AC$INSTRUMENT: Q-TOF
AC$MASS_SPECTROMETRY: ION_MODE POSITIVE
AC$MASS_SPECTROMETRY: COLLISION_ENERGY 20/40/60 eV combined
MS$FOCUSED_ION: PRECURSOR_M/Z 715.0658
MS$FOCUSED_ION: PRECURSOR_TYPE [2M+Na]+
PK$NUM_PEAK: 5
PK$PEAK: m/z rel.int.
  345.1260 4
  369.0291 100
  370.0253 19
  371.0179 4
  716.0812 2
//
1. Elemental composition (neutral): C16H12Cl2N4O
